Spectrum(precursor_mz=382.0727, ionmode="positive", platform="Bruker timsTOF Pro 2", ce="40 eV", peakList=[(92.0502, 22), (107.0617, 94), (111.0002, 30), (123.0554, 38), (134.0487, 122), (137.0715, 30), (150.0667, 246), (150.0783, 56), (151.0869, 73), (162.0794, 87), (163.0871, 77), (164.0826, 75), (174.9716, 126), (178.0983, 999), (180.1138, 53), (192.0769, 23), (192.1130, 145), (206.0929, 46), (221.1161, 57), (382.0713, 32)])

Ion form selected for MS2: [M+H]+. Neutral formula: C17H17Cl2N3O3. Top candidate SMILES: CCn1cnc2c(c1=O)CCN(C(=O)COc1cc(Cl)cc(Cl)c1)C2.
